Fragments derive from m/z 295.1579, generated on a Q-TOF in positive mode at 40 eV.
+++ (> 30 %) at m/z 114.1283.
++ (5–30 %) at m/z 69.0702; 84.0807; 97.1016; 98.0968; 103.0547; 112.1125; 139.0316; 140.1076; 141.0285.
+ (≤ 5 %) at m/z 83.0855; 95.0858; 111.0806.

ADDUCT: [M+H]+
DIAGNOSTIC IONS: 84.0807 = tetrahydropyridinium (piperidine type)
FORMULA: C16H23ClN2O
SMILES: CC1CCN(C(=O)NCCc2cccc(Cl)c2)CC1C
